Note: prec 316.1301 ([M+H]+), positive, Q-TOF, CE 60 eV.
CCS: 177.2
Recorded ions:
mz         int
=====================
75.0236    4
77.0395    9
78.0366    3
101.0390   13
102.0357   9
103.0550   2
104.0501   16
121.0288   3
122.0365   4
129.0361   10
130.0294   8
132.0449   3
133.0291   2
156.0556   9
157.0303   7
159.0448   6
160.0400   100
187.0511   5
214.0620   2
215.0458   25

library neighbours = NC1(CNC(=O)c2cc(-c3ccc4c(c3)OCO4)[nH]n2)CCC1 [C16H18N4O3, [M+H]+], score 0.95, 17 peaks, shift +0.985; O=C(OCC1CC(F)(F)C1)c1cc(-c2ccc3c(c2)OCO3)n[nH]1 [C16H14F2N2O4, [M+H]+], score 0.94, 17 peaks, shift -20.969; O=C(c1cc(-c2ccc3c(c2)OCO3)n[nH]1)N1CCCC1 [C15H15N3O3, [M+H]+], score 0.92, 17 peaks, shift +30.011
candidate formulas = C16H17N3O4 (+2.9 ppm), C14H19F2N3OS (+3.6 ppm), C11H17F4N3O3 (+7.0 ppm), C11H15F2N7O2 (-8.6 ppm); 44 CHNOPSFCl formulas within 10 ppm
formula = C16H17N3O4
fragments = 215.0458 C11H7N2O3+, 187.0511 C10H7N2O2+, 156.0556 C9H6N3+, 77.0395 C6H5+, 75.0236 C6H3+
diagnostic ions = 77.0395 = phenyl
smiles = CC1(CNC(=O)c2cc(-c3ccc4c(c3)OCO4)n[nH]2)COC1
